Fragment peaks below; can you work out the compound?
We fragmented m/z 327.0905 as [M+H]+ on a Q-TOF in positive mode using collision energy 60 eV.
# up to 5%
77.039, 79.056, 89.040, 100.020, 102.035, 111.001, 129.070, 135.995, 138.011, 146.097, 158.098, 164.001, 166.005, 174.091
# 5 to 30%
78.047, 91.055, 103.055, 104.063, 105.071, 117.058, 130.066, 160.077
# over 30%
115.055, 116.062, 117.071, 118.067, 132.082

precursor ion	C18H16ClN2O2+
formula	C18H15ClN2O2
rdbe	12
groups	amide, nitrile, benzene ring, aryl chloride
smiles	N#Cc1ccc(OCC(=O)N2CCc3ccccc3C2)c(Cl)c1
